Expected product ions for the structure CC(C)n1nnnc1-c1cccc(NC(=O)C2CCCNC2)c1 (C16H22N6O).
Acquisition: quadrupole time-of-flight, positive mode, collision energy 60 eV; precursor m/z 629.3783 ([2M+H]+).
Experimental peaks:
strong (>30%): 84.082 [C5H10N+] 112.077 [C6H10NO+] 134.072 176.119 230.130 245.140
medium (5-30%): 204.125 [C10H14N5+] 227.130
